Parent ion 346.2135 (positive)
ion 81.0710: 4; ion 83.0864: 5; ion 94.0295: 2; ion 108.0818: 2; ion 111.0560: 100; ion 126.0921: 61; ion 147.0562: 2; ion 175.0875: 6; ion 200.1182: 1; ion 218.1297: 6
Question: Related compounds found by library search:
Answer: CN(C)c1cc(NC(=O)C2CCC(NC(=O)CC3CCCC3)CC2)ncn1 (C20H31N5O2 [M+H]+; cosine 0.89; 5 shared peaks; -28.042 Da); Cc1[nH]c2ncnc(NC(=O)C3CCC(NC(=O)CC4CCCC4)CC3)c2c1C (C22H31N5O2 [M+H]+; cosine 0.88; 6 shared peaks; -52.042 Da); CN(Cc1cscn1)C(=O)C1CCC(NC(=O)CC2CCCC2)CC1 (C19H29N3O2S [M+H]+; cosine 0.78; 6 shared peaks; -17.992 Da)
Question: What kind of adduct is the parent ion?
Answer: [M+H]+
Question: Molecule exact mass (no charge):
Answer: 345.2052
Question: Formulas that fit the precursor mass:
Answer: C19H27N3O3 (+2.8 ppm), C17H29F2N3S (+3.5 ppm), C9H25F2N9O3 (+4.0 ppm), C14H27F4N3O2 (+6.6 ppm); 27 CHNOPSFCl formulas within 10 ppm
Question: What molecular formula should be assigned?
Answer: C19H27N3O3
Question: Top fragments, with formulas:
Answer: 218.1297 C12H16N3O+, 175.0875 C10H11N2O+, 126.0921 C7H12NO+, 111.0560 C5H7N2O+, 83.0864 C6H11+
Question: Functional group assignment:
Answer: amide, pyridine
Question: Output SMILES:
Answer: O=C(CC1CCCC1)NC1CCC(C(=O)Nc2cnccc2O)CC1
Question: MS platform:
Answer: Bruker timsTOF Pro 2
Question: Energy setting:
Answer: 60 eV
Question: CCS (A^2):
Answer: 187.7
